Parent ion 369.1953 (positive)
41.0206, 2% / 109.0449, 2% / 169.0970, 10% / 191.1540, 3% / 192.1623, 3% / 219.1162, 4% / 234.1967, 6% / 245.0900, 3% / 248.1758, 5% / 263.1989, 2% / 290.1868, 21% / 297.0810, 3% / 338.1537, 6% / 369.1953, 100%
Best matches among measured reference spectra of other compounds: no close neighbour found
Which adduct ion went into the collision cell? [M+H]+
MolecularFormula: C17H28N4O3S
Characteristic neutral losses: CH5N (methylamine) to 338.1537
Elucidated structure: n1c[nH]c(C(C)(C)C)c1C(=O)N1CCOC2(CCS(=O)(=NC)CC2)C1
Instrument: Orbitrap ID-X
CE: 20% (normalized)
